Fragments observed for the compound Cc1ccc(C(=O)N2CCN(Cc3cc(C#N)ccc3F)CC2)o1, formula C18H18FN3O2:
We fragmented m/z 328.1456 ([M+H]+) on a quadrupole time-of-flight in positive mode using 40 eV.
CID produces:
-----
m/z 178.086; intensity 2
m/z 134.041; intensity 7
m/z 109.029; intensity 100
-----
CCS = 184.6
